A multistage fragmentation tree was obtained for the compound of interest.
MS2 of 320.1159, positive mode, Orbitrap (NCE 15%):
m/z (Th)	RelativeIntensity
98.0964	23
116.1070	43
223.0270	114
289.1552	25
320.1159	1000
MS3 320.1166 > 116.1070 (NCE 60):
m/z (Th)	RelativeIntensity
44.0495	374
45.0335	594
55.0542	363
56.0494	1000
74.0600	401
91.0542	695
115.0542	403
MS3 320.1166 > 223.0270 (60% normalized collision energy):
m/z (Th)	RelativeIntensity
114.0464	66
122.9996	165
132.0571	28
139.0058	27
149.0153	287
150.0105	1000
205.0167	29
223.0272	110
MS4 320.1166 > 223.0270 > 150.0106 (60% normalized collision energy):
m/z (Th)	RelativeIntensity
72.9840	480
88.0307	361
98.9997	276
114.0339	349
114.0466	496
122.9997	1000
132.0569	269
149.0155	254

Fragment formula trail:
C16H19ClN3O2+ -(C10H5ClN2O)-> C6H14NO+
{"adduct": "[M+H]+", "formula": "C16H18ClN3O2", "smiles": "CC1COCCN(C(=O)c2cc(-c3ccccc3Cl)n[nH]2)C1"}
